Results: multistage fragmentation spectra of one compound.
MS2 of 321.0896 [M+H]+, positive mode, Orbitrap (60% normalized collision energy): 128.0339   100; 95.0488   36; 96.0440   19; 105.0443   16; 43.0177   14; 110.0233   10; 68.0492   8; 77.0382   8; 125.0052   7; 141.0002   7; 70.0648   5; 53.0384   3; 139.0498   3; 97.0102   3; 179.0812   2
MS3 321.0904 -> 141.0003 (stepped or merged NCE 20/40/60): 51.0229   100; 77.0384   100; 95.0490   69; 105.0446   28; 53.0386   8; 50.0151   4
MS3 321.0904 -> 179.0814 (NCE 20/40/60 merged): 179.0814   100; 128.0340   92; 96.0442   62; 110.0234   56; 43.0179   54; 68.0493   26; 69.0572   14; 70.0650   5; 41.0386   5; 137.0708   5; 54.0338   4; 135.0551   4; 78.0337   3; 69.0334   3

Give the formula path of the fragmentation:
C15H17N2O4S+ -(C9H12N2O2)-> C6H5O2S+
C15H17N2O4S+ -(C6H6O2S)-> C9H11N2O2+
formula: C15H16N2O4S
smiles: Cc1cc(C(=O)N2CCC(S(=O)(=O)c3ccccc3)C2)no1
